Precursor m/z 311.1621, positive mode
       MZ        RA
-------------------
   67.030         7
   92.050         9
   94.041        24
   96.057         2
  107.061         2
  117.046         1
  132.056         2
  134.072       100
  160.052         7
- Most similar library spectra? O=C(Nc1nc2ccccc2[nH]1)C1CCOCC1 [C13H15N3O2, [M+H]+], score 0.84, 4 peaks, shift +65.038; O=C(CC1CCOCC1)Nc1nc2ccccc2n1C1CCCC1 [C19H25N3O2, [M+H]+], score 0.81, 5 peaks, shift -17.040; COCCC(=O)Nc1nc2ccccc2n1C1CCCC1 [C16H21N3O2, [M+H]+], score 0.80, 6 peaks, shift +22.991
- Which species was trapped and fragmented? [M+H]+
- Suggest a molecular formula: C16H18N6O
- RDBE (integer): 11
- Structure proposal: CC(C)(C)n1c(NC(=O)c2nccnc2N)nc2ccccc21
- Which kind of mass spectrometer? Bruker timsTOF Pro 2
- Collision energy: 60 eV
- Collision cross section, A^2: 170.6
